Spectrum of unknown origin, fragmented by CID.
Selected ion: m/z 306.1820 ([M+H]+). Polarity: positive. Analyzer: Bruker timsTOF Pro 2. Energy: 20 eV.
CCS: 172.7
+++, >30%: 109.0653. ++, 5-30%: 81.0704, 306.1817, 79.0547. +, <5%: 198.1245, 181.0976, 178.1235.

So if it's [M+H]+, the molecule itself is 306.1820 - 1.0073 = 305.1747 Da.
10 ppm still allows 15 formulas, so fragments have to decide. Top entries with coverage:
C9H23N9OS +0.3 ppm, 100%
C16H23N3O3 +2.6 ppm, 100%
C10H24N7O2P +5.9 ppm, 100%
C9H20FN9O2 +7.6 ppm, 100%
C11H21F2N7O -9.3 ppm, 100%
Rather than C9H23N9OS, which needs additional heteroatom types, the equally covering C16H23N3O3 is selected (+2.6 ppm, RDBE 7).
Which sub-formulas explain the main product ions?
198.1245 C9H16N3O2+, loss of C7H8O
109.0653 C7H9O+, loss of C9H15N3O2
81.0704 C6H9+, loss of C10H15N3O3
79.0547 C6H7+, loss of C10H17N3O3
Structural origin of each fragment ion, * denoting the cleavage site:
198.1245 *NC1COCC1Oc1cnn(CC)c1
109.0653 *C(=O)C(C)=C1CCC1
81.0704 *C(C)=C1CCC1
79.0547 *C(C)=C1CCC1
The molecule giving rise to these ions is n1(CC)cc(OC2COCC2NC(=O)C(C)=C2CCC2)cn1 (C16H23N3O3).
